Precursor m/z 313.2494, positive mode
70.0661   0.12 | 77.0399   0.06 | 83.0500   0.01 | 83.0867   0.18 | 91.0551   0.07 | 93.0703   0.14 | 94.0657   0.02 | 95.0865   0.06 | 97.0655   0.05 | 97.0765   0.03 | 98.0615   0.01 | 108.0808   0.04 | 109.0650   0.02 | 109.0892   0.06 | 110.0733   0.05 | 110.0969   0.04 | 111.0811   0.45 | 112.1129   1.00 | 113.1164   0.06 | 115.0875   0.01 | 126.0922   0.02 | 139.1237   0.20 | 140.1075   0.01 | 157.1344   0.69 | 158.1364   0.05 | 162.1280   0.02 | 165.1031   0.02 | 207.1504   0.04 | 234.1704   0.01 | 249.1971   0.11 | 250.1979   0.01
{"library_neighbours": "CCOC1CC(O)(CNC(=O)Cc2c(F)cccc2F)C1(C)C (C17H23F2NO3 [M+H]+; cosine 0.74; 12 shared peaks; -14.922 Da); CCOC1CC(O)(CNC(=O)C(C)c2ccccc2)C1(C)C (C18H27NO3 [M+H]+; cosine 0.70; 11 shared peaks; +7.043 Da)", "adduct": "[M+H]+", "neutral_mass": "312.2413", "candidate_formulas": "C17H32N2O3 (+2.7 ppm), C17H32F4 (-6.1 ppm), C12H30F2N6O (-8.9 ppm); 5 CHNOPSFCl formulas within 10 ppm", "formula": "C17H32N2O3", "fragments": "249.1971 C15H25N2O+; 157.1344 C8H17N2O+; 139.1237 C8H15N2+; 112.1129 C7H14N+; 111.0811 C7H11O+; 93.0703 C7H9+; 83.0867 C6H11+; 70.0661 C4H8N+", "smiles": "O(CC)C1CC(CO)(NC2CCCN(C(C)C)C2=O)C1(C)C", "instrument": "Bruker timsTOF Pro 2", "collision_energy": "40 eV", "ccs": "177.3"}
